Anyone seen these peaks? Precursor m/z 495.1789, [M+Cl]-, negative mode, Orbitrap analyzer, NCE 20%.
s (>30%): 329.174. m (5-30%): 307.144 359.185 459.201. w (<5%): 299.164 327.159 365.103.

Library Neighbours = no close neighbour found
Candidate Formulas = C25H32O8 (-0.5 ppm), C18H32N6O6S (-2.0 ppm), C14H34ClFN10S2 (+2.8 ppm), C18H38ClFN4O2S2 (-3.0 ppm); 94 CHNOPSFCl formulas within 5 ppm
Formula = C25H32O8
Precursor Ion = C25H32ClO8-
Fragments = 459.201 C25H31O8-; 365.103 C21H17O6-
Class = Pregnane steroids
Smiles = CC12C=CC(=O)C=C1CCC1C2C(O)CC2(C)C1CCC2(O)C(=O)COC(=O)CCC(=O)O
Name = Prednisolone hemisuccinate
